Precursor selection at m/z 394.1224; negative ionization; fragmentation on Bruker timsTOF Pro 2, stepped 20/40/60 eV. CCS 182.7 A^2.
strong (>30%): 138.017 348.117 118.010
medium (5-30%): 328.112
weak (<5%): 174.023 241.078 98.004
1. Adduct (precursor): [M+HCOO]-
2. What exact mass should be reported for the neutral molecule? 349.1238
3. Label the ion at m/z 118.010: C7HFN-
4. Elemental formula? C17H17F2N3O3
5. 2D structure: CNC(=O)C12CCOCC1CN(C(=O)c1c(F)cc(C#N)cc1F)C2
